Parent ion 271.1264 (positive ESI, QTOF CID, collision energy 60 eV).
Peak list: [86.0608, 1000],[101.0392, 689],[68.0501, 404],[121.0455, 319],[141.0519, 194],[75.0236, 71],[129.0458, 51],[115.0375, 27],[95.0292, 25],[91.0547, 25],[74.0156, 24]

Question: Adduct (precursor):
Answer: [M+H]+
Question: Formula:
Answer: C13H16F2N2O2
Question: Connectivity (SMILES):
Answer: O=C(NCCc1c(F)cccc1F)C1CC(O)CN1
